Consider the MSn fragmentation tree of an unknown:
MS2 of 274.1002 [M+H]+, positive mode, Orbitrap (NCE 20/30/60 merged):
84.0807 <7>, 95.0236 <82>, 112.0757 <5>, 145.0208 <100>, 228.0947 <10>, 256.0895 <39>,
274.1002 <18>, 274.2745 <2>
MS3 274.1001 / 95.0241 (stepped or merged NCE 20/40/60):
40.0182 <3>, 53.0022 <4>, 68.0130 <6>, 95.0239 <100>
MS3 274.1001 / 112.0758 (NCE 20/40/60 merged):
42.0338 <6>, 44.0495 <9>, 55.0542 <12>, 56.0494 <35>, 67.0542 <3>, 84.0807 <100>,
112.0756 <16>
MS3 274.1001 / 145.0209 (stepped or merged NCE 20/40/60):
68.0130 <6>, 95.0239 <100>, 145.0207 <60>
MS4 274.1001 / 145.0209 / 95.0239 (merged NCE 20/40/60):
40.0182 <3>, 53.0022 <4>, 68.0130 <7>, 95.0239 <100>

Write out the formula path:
C11H14F2N3O3+, minus C7H11F2NO2 gives C4H3N2O+
C11H14F2N3O3+, minus C5H4F2N2O2 gives C6H10NO+
C11H14F2N3O3+, minus C6H11NO2 gives C5H3F2N2O+, minus CF2 gives C4H3N2O+
formula	C11H13F2N3O3
smiles	O=C(O)C1CCCN(C(=O)c2cnn(C(F)F)c2)C1
